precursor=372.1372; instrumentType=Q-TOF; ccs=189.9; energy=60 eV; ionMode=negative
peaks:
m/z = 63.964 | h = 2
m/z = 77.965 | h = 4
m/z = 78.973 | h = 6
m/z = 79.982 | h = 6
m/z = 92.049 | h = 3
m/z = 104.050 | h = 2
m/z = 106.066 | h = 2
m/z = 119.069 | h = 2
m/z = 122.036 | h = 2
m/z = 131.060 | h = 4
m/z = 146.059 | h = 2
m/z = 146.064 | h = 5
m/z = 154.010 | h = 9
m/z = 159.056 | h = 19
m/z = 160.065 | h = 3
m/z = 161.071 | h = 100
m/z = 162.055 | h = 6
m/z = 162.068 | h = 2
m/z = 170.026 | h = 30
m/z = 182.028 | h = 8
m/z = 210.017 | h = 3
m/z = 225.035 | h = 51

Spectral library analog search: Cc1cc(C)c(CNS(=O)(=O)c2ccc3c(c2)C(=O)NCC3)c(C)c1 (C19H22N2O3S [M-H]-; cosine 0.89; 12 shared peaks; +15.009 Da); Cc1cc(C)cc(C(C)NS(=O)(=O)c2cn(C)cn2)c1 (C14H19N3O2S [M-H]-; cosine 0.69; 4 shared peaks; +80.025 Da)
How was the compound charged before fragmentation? [M-H]-
Formula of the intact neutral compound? C19H23N3O3S
Precursor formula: C19H22N3O3S-
Deduced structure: CN(C)Cc1ccccc1CNS(=O)(=O)c1ccc2c(c1)C(=O)NCC2
